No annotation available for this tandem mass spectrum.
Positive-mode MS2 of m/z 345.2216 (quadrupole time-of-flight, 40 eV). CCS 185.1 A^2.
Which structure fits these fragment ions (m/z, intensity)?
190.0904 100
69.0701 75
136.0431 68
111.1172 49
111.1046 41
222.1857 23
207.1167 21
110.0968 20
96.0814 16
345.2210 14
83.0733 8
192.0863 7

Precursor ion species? [M+H]+
Which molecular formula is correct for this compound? C17H32N2O3S
Inferred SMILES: CC(CC1CCCC1)C(=O)NC1CCN(CCS(C)(=O)=O)CC1
